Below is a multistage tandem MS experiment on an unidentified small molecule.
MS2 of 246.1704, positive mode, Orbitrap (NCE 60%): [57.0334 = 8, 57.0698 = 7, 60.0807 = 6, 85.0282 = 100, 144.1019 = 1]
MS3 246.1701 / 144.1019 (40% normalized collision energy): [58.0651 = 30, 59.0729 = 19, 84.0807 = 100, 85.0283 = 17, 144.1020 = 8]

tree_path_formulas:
C12H24NO4+, minus C5H10O2 gives C7H14NO2+
What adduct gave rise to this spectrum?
[M]+
Elemental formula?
C12H24NO4+
So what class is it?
Lipids and lipid-like molecules > Fatty Acyls > Fatty acid esters
Chemical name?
Valerylcarnitine
Can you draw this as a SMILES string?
CCCCC(=O)OC(CC(=O)O)C[N+](C)(C)C
